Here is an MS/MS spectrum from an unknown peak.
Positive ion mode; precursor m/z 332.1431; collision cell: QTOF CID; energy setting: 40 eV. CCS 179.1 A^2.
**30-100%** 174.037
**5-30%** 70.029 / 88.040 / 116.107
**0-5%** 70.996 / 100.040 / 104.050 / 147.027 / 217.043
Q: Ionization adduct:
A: [M+H]+
Q: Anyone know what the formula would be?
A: C17H21N3O2S
Q: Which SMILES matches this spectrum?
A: N1(C(=O)NCc2csc(-c3ccccc3)n2)CCOCCC1C
Q: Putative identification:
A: 5-methyl-N-[(2-phenyl-1,3-thiazol-4-yl)methyl]-1,4-oxazepane-4-carboxamide
